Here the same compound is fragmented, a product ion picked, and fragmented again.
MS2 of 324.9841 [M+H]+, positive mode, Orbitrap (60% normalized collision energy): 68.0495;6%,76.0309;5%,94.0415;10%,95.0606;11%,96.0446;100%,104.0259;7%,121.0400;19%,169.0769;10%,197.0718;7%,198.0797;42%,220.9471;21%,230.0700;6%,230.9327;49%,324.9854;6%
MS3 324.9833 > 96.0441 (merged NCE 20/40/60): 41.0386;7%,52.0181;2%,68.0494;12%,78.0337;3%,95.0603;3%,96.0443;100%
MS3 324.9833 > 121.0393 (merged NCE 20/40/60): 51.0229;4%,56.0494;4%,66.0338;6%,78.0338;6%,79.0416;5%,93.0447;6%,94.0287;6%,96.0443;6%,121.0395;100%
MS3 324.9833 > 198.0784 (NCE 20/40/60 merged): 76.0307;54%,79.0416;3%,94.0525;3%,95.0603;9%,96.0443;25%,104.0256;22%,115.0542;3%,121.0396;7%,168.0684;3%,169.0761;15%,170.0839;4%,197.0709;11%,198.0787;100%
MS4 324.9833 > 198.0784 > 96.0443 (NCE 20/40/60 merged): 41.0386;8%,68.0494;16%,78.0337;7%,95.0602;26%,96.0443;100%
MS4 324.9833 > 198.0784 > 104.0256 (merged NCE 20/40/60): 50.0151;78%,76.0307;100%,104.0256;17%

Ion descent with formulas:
C12H10IN2O+ -(C6H5I)-> C6H5N2O+
C12H10IN2O+ -(I)-> C12H10N2O+ -(C5H6N2)-> C7H4O+
{"formula": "C12H9IN2O", "smiles": "O=C(Nc1cccnc1)c1cccc(I)c1", "name": "3-iodo-N-(pyridin-3-yl)benzamide"}
